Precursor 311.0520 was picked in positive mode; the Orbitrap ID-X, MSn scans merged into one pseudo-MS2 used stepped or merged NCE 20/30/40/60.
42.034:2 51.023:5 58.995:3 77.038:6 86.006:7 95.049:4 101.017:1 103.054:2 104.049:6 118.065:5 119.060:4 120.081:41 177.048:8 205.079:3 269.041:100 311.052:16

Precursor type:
[M+H]+
Write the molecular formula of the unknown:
C13H14N2O3S2
Annotate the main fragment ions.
269.041 C11H13N2O2S2+, 177.048 C9H9N2S+, 120.081 C8H10N+, 118.065 C8H8N+, 104.049 C7H6N+, 86.006 C3H4NS+, 77.038 C6H5+, 51.023 C4H3+
Motif-indicating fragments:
77.038 = phenyl
Can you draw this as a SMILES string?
CC(=O)N=C1SC2CS(=O)(=O)CC2N1c1ccccc1
